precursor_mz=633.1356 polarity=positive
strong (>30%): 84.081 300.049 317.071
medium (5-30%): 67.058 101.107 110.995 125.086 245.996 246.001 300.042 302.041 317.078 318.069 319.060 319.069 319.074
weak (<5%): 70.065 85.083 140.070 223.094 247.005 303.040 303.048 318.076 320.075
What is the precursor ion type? [2M+H]+. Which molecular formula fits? C13H17ClN2O3S. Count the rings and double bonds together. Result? 6. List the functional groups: amide, sulfone, primary amine, benzene ring, piperidine, aryl chloride. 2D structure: C1CCC(N)CN1C(=O)CS(=O)(=O)c1ccc(Cl)cc1. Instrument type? Bruker timsTOF Pro 2. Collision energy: 60 eV. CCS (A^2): 242.7.
